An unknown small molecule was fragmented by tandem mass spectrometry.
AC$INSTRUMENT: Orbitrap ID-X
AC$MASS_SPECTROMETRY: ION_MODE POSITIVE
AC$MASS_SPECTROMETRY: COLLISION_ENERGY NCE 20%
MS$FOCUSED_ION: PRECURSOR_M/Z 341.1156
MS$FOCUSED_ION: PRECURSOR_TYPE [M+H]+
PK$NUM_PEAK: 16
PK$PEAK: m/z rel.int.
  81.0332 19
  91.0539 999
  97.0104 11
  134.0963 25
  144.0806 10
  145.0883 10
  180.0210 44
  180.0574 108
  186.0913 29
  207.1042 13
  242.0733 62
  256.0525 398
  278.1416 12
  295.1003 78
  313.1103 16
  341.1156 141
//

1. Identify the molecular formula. C18H17ClN4O
2. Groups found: amide; benzene ring; aryl chloride
3. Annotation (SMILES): CCN(Cc1ccccc1)C(=O)c1cn(-c2ccccc2Cl)nn1
